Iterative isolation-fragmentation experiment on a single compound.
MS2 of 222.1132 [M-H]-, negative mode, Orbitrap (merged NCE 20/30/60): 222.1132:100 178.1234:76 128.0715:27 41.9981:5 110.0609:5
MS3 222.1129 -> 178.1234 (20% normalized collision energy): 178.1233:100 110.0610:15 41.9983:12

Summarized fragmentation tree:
C12H16NO3- -(CO2)-> C11H16NO-
{"formula": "C12H17NO3", "smiles": "O=C(O)C1CCCN(C(=O)C2CC=CC2)C1"}
